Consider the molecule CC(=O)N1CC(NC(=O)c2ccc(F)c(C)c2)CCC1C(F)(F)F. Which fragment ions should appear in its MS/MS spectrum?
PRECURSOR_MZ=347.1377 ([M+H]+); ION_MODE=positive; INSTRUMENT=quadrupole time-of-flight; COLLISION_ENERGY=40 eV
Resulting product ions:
137.041 | 100.0
109.046 | 18.7
152.069 | 15.1 [C6H9F3N+]
Collision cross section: 174.4
